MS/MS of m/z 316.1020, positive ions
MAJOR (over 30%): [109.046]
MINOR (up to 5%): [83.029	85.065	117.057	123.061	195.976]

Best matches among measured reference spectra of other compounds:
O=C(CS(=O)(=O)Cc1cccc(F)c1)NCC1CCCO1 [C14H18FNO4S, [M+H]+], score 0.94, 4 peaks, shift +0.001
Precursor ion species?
[M+H]+
Formula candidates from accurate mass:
C14H18FNO4S (+2.1 ppm), C10H23ClN3O2PS (+3.2 ppm), C9H14ClN9O2 (-3.7 ppm); 46 CHNOPSFCl formulas within 10 ppm
MolecularFormula:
C14H18FNO4S
Which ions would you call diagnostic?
109.046 = fluorobenzyl
Top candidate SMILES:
O=C(CS(=O)(=O)Cc1ccc(F)cc1)NCC1CCCO1
Instrument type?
Bruker timsTOF Pro 2
CE:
40 eV
CCS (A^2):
167.0
